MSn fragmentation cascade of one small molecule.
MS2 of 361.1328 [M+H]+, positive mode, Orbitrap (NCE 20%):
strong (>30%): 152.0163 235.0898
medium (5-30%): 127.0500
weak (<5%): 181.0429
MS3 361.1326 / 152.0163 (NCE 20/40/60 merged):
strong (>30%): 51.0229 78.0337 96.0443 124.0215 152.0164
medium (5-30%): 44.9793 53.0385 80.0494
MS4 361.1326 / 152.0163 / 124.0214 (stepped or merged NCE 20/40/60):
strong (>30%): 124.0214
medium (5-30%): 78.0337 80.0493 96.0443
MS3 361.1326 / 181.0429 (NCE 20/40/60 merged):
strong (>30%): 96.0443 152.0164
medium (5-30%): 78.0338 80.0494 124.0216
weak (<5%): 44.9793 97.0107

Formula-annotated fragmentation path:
C17H21N4O3S+, minus C10H15N3O2 gives C7H6NOS+, minus CO gives C6H6NS+
C17H21N4O3S+, minus C9H12N2O2 gives C8H9N2OS+
1. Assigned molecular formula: C17H20N4O3S
2. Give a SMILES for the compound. COc1cnc(OC2CCN(C(=O)c3cccnc3SC)CC2)nc1
